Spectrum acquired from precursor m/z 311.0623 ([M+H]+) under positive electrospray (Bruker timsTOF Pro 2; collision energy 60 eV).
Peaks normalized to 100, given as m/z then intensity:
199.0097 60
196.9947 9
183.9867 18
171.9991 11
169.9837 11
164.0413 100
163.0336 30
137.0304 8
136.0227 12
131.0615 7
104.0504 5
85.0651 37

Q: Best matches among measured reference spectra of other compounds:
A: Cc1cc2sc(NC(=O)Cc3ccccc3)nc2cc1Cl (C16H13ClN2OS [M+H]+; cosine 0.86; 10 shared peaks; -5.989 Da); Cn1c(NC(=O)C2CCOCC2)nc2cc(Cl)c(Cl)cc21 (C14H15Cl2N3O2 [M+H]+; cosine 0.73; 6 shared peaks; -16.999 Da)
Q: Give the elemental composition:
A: C14H15ClN2O2S
Q: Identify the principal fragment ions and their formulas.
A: 199.0097 C8H8ClN2S+; 183.9867 C10H2NOS+; 85.0651 C5H9O+
Q: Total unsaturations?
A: 8
Q: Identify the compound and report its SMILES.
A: Clc1ccc(C)c2nc(NC(=O)C3OCCC3C)sc12
Q: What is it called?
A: rac-(2R,3S)-N-(7-chloro-4-methyl-1,3-benzothiazol-2-yl)-3-methyloxolane-2-carboxamide
